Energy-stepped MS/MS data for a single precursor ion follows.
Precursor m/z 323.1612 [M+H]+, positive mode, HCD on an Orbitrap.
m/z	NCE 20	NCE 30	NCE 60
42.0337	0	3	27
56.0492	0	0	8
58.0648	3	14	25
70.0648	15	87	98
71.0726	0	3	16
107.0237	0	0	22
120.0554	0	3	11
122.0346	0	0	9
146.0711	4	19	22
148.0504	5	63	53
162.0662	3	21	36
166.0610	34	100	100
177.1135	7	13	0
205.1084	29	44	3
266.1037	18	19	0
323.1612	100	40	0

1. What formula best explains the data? C17H18N6O
2. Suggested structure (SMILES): CN1CCN(c2ncncc2-c2nc(-c3ccccc3)no2)CC1
